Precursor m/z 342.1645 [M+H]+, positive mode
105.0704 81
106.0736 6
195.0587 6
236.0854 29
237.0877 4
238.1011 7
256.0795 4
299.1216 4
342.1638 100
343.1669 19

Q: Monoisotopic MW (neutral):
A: 341.1562
Q: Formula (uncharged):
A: C19H23N3OS
Q: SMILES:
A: O=C(c1csc(C2CC2)n1)N1CCN(Cc2ccccc2C)CC1
Q: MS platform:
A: Bruker timsTOF Pro 2
Q: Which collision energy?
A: 20 eV
Q: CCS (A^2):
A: 188.2
